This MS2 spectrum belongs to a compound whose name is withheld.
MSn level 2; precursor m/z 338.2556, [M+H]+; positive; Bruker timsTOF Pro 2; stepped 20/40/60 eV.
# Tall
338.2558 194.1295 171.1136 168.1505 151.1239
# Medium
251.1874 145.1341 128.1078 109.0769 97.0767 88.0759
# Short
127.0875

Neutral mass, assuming [M+H]+: 338.2556 - 1.0073 = 337.2483 Da.
Tolerance 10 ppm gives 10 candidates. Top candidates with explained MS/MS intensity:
C17H31N5O2 +1.6 ppm, 100%
C15H30F3N5 +8.9 ppm, 52%
C12H29F2N9 -9.1 ppm, 50%
C15H30F3N5 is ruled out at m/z 171.1136, a fragment that C17H31N5O2 explains as C8H15N2O2+.
Chosen: C17H31N5O2. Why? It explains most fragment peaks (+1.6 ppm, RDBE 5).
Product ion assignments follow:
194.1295 C10H16N3O+, loss of C7H16N2O
171.1136 C8H15N2O2+, loss of C9H17N3
168.1505 C9H18N3+, loss of C8H14N2O2
151.1239 C9H15N2+, loss of C8H17N3O2
145.1341 C7H17N2O+, loss of C10H15N3O
128.1078 C7H14NO+, loss of C10H18N4O
109.0769 C6H9N2+, loss of C11H23N3O2
97.0767 C5H9N2+, loss of C12H23N3O2
88.0759 C4H10NO+, loss of C13H22N4O
Structural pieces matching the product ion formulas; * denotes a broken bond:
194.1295 *C(=O)NCC(C)Cn1nc(C)cc1C
171.1136 *C(=O)NCC(C)N1CCOCC1
168.1505 *NCC(C)Cn1nc(C)cc1C
151.1239 *CC(C)Cn1nc(C)cc1C
The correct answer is 3-[3-(3,5-dimethyl-1H-pyrazol-1-yl)-2-methylpropyl]-1-[2-(morpholin-4-yl)propyl]urea, C17H31N5O2, SMILES Cc1cc(C)n(CC(C)CNC(=O)NCC(C)N2CCOCC2)n1.
